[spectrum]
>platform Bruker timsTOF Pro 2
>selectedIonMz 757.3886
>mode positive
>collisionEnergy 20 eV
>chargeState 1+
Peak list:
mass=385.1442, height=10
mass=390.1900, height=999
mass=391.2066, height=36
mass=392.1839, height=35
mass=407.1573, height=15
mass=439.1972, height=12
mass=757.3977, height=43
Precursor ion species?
[2M+Na]+
Determine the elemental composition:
C20H25N5O2
